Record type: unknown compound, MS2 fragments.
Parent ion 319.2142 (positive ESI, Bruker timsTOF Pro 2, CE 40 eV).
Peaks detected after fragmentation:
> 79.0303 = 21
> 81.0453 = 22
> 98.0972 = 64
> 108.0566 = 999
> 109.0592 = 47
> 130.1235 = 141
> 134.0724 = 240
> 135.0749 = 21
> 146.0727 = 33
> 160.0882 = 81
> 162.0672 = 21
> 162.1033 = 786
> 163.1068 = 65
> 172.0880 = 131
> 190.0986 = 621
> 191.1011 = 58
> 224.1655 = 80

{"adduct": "[M+H]+", "formula": "C17H26N4O2", "groups": "amide; methoxy; aniline nitrogen; piperidine", "smiles": "COCC1CCCN(C(=O)C2CCN(c3cnccn3)CC2)C1"}
